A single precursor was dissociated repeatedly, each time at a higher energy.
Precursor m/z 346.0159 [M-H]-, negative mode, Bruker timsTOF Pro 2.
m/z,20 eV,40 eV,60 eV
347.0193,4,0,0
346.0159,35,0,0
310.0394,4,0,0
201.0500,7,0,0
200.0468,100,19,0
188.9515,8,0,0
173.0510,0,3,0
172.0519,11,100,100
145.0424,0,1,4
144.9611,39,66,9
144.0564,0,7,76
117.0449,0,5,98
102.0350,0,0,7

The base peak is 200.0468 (C10H6N3O2-) when the collision energy is low and 172.0519 (C9H6N3O-) when it is high.
{"fragments": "200.0468 C10H6N3O2-; 172.0519 C9H6N3O-; 144.9611 C6H3Cl2-; 144.0564 C8H6N3-", "formula": "C16H11Cl2N3O2", "smiles": "c1(N)nc(COC(=O)c2c(Cl)cccc2Cl)nc2ccccc12", "name": "(4-aminoquinazolin-2-yl)methyl 2,6-dichlorobenzoate"}
